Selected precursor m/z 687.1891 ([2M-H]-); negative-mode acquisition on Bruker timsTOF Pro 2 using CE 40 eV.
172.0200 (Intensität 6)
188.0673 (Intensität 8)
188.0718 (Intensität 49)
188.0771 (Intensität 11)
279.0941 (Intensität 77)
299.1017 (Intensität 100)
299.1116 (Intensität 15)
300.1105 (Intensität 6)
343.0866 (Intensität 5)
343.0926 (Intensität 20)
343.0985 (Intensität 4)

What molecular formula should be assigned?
C15H15F3N2O4
Major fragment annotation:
299.1017 C14H14F3N2O2-; 188.0718 C11H10NO2-
Identify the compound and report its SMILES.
O=C(O)Cc1cccc(NC(=O)C2CC(=O)N(CC(F)(F)F)C2)c1
